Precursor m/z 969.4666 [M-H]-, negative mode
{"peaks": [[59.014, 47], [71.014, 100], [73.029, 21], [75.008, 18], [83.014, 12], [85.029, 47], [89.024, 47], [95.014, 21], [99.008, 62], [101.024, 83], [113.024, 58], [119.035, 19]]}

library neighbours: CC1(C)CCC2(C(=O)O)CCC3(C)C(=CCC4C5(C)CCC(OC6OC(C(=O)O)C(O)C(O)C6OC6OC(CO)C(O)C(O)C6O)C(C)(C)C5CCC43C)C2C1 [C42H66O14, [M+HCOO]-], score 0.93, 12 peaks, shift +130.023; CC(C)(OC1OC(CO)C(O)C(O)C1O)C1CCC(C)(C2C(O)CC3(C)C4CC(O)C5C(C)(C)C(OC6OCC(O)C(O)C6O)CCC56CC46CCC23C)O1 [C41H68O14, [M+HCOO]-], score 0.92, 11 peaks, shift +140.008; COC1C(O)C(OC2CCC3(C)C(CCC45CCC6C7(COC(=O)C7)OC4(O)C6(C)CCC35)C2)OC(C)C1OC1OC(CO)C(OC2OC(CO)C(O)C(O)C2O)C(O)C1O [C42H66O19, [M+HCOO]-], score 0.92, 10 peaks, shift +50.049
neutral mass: 970.4773
formula: C48H74O20
fragments: 113.024 C5H5O3-; 101.024 C4H5O3-; 99.008 C4H3O3-; 89.024 C3H5O3-; 85.029 C4H5O2-; 73.029 C3H5O2-; 71.014 C3H3O2-; 59.014 C2H3O2-
diagnostic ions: 113.024 = hexuronic-acid or hexose ring fragment; 59.014 = acetate or sugar cross-ring ion
class: Prenol lipids / Terpene glycosides
smiles: CC1(C)CC2C3=CCC4C5(C)CCC(OC6OC(C(=O)O)C(O)C(O)C6OC6OC(CO)C(O)C(O)C6O)C(C)(C)C5CCC4(C)C3(C)C=CC2(C(=O)O)CC1OC1OC(CO)C(O)C(O)C1O
instrument: Orbitrap ID-X
collision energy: 45% (normalized)
